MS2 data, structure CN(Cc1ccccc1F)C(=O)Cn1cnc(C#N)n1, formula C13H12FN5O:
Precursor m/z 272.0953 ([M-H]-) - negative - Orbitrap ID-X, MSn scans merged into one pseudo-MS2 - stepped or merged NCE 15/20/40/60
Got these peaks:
idx,m/z,intensity,ion
1,64.007,0.15,C3N2-
2,65.014,0.42,C3HN2-
3,93.021,1.00,C3HN4-
4,252.089,0.09,C13H10N5O-
